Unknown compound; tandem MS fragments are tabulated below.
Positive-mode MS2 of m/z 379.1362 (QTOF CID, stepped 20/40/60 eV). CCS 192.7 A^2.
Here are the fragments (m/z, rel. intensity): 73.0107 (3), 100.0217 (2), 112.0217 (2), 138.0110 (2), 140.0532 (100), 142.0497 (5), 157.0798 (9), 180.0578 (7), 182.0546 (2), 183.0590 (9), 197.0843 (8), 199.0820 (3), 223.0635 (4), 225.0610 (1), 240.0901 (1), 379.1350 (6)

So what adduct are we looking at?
[M+H]+
Give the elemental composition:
C18H23ClN4OS
Detected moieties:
aniline nitrogen; urea; benzene ring; pyrrolidine; thiazole; aryl chloride
Top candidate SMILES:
c1(C)csc(C(C)(C)NC(=O)NC2CCN(c3ccc(Cl)cc3)C2)n1
